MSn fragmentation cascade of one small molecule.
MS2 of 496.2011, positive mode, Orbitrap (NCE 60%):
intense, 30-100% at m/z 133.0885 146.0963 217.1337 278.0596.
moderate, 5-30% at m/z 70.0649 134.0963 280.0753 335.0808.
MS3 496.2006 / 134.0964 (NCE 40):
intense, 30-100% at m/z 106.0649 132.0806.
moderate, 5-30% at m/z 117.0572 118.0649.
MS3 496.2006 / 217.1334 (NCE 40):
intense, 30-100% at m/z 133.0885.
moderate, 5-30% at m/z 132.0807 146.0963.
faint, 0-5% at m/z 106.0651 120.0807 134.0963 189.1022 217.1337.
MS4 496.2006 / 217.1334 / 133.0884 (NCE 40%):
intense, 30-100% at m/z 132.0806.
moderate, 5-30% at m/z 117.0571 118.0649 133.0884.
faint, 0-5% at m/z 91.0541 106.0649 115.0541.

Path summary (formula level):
C25H30N5O4S+, minus C16H18N4O4S gives C9H12N+
C25H30N5O4S+, minus C12H13N3O3S gives C13H17N2O+, minus C4H6NO gives C9H11N+
{"adduct": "[M+H]+", "formula": "C25H29N5O4S", "smiles": "O=C(NCCCN1CCCc2ccccc21)c1nnc(-c2ccc(S(=O)(=O)N3CCCC3)cc2)o1"}
